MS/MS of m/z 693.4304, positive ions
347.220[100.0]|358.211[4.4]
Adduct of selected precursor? [2M+H]+. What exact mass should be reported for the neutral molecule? 346.2117. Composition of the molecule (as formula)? C17H26N6O2. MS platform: Bruker timsTOF Pro 2. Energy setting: 20 eV. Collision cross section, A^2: 259.9.
